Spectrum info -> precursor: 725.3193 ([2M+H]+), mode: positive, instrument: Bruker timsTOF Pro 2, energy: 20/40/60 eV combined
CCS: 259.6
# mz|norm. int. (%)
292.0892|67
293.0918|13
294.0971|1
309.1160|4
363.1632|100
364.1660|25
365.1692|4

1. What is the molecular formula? C18H20F2N4O2
2. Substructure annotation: amide, benzene ring, pyrazole
3. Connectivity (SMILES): Cc1ccc(C(=O)NCC2CC2)cc1NC(=O)c1ccnn1CC(F)F
